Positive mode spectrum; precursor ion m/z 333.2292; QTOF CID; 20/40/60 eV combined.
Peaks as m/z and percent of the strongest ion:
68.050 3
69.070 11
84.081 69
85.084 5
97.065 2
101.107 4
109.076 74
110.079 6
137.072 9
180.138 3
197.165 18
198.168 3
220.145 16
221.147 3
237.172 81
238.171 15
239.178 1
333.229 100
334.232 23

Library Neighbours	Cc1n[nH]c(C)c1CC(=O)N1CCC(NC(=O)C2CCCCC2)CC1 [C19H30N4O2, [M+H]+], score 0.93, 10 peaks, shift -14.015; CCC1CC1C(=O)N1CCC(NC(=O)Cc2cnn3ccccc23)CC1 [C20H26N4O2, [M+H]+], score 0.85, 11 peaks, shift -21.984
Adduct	[M+H]+
Formula	C18H28N4O2
Fragments	237.172 C12H21N4O+; 220.145 C12H18N3O+; 197.165 C11H21N2O+; 109.076 C6H9N2+; 84.081 C5H10N+
Rdbe	7
Smiles	Cc1n[nH]c(C)c1CC(=O)N1CCCC(NC(=O)C2CCCC2)C1
